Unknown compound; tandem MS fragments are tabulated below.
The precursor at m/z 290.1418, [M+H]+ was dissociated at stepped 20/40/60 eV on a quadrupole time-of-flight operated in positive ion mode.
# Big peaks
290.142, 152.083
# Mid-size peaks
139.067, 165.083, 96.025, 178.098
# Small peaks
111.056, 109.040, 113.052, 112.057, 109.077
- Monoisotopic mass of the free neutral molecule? 289.1339
- Any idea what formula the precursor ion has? C14H17FN5O+
- For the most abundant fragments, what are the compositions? 178.098 C9H12N3O+; 165.083 C9H10FN2+; 152.083 C7H10N3O+; 139.067 C7H8FN2+; 111.056 C5H7N2O+; 109.040 C5H5N2O+; 96.025 C5H3FN+
- Annotate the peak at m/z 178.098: C9H12N3O+
- How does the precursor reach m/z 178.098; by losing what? C5H5FN2
- Composition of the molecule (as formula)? C14H16FN5O
- Number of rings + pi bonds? 9
- What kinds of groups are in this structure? phenol, aniline nitrogen, pyridine, piperazine, pyrimidine, aryl fluoride
- SMILES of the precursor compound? Cc1cc(O)nc(N2CCN(c3ncccc3F)CC2)n1
- Common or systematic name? 2-[4-(3-fluoropyridin-2-yl)piperazin-1-yl]-6-methylpyrimidin-4-ol
